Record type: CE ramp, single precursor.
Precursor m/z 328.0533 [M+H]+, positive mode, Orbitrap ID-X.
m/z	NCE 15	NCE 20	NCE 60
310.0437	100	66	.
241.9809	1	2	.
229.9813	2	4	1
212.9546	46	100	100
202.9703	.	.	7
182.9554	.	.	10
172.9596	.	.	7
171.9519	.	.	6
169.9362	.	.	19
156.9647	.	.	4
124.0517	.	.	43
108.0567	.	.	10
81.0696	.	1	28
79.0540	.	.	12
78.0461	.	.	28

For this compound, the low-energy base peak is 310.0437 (C14H17BrNO2+) and the high-energy base peak is 212.9546 (C8H6BrO2+).
Assign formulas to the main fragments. 310.0437 C14H17BrNO2+, 212.9546 C8H6BrO2+, 169.9362 C6H3BrO+, 124.0517 C7H8O2+, 108.0567 C7H8O+, 81.0696 C6H9+, 79.0540 C6H7+, 78.0461 C6H6+
Neutral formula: C14H18BrNO3
Which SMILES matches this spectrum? COc1ccc(Br)c(C(=O)NCC2(O)CCCC2)c1
